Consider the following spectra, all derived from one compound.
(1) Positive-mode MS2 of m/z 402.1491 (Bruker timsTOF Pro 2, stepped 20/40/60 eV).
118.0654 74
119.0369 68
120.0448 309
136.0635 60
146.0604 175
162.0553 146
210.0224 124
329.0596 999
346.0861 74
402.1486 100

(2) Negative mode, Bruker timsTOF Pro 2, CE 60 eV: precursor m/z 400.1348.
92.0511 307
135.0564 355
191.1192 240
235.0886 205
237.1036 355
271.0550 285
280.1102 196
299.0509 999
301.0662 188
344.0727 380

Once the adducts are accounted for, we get 401.1418 from 402.1491 as [M+H]+; 401.1421 from 400.1348 as [M-H]-.
What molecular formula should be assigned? C20H23N3O4S
Base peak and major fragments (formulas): from the [M-H]- precursor, 344.0727 C16H14N3O4S-, 299.0509 C15H11N2O3S-, 271.0550 C14H11N2O2S-, 135.0564 C7H7N2O-, 92.0511 C6H6N-
What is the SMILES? CC(C)(C)NC(=O)c1ccc(NS(=O)(=O)c2ccc3c(c2)CCC(=O)N3)cc1
